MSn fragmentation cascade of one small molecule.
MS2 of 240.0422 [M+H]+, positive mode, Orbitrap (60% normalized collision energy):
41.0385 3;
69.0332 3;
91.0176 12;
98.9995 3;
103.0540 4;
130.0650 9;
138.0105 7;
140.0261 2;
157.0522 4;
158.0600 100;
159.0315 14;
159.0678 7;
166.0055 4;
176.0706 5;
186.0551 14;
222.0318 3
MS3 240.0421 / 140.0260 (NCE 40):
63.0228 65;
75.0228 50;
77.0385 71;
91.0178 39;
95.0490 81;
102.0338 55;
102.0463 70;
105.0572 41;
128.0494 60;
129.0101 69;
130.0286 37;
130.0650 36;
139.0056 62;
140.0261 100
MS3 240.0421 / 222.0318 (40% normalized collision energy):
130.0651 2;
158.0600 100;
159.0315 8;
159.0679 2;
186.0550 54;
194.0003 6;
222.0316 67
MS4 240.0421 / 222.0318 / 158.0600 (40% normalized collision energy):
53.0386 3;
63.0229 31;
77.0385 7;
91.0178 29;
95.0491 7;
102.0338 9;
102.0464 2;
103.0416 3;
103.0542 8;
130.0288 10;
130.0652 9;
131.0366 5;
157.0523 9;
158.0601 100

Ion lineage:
C11H11ClNO3+, minus C4H4O3 gives C7H7ClN+
C11H11ClNO3+, minus H2O gives C11H9ClNO2+, minus CHClO gives C10H8NO+
FORMULA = C11H10ClNO3
SMILES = C(=O)(O)c1ccc(Cl)c(N2CCCC2=O)c1
